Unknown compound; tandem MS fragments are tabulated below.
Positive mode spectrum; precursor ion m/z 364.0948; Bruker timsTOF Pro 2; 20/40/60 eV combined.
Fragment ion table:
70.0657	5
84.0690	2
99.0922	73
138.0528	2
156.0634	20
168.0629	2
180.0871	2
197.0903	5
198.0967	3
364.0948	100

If [M+H]+ is correct, the neutral compound is 364.0948 - 1.0073 = 363.0875 Da.
We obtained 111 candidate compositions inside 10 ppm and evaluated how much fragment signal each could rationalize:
C14H14ClF4N5 +0.4 ppm, 100%
C13H15F2N3O7 -0.8 ppm, 100%
C9H11F6N7O2 -0.9 ppm, 100%
C14H16F3N3O3S +3.0 ppm, 100%
Both C14H16F3N3O3S and C14H14ClF4N5 account for the product ions equally. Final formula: C14H16F3N3O3S (+3.0 ppm, RDBE 7).
What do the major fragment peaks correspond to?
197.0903 C7H12F3N2O+, loss of C7H5NO2S
156.0634 C5H9F3NO+, loss of C9H8N2O2S
99.0922 C5H11N2+, loss of C9H6F3NO3S
70.0657 C4H8N+, loss of C10H9F3N2O3S
Suggested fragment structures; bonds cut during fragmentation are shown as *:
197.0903 *N1CCN(CC(O)C(F)(F)F)CC1
99.0922 *CN1CCN(*)CC1
Compound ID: 2-{[4-(3,3,3-trifluoro-2-hydroxypropyl)piperazin-1-yl]sulfonyl}benzonitrile; molecular formula C14H16F3N3O3S; SMILES N#Cc1ccccc1S(=O)(=O)N1CCN(CC(O)C(F)(F)F)CC1
